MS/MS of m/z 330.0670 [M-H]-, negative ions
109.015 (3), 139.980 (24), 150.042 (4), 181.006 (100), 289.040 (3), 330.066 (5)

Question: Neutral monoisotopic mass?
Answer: 331.0739
Question: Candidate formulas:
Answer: C14H13N5O3S (+1.1 ppm), C11H14FN5O4S (-2.3 ppm), C16H14ClN3O3 (+5.8 ppm); 77 CHNOPSFCl formulas within 10 ppm
Question: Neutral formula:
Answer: C14H13N5O3S
Question: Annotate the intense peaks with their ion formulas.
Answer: 150.042 C5H4N5O-
Question: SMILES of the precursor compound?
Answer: S(Cc1ccc(C(=O)OC)cc1)c1nnc2nc(O)c(C)nn12
Question: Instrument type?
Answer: Bruker timsTOF Pro 2
Question: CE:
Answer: stepped 20/40/60 eV
Question: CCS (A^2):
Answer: 175.7
